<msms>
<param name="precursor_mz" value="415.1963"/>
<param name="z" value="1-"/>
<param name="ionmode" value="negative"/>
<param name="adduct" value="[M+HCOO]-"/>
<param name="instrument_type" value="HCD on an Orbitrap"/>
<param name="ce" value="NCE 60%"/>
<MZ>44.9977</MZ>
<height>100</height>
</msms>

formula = C18H25F3N4O
smiles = O=C(NCc1ccnc(N2CCCC2)c1)NC1CCC(C(F)(F)F)CC1
name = 1-{[2-(pyrrolidin-1-yl)pyridin-4-yl]methyl}-3-[4-(trifluoromethyl)cyclohexyl]urea
